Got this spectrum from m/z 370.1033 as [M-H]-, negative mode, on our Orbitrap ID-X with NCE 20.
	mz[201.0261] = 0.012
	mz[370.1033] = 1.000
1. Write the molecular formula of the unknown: C17H12F3N7
2. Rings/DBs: 14
3. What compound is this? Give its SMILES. FC(F)(F)c1nc(N2Cc3cnn(-c4ccccc4)c3C2)c2[nH]cnc2n1
